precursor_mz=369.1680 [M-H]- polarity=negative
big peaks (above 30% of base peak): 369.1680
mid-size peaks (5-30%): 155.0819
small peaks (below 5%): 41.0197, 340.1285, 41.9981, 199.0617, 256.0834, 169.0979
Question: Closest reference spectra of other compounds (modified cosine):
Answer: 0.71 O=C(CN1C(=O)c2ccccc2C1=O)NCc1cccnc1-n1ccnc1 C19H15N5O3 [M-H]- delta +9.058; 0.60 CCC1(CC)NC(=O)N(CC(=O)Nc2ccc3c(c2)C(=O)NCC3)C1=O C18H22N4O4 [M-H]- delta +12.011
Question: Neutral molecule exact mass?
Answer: 370.1753
Question: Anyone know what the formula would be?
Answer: C18H22N6O3
Question: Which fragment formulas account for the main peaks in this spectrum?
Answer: 155.0819 C7H11N2O2-
Question: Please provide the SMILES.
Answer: CCC1(CC)NC(=O)N(CC(=O)NCc2ccnc(-n3ccnc3)c2)C1=O
Question: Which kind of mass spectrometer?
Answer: Orbitrap ID-X
Question: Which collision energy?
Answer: NCE 20%
